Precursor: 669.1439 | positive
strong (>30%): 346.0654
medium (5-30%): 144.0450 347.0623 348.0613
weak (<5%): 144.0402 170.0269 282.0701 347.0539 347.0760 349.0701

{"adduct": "[2M+Na]+", "formula": "C14H17N3O2S2", "precursor_ion": "C28H34N6NaO4S4+", "fragments": "346.0654 C14H17N3NaO2S2+, 144.0450 C4H11NNaOS+", "groups": "urea, benzene ring", "smiles": "CC(CS(C)=O)NC(=O)Nc1cc(-c2ccccc2)ns1", "instrument": "Bruker timsTOF Pro 2", "collision_energy": "40 eV", "ccs": "244.1"}
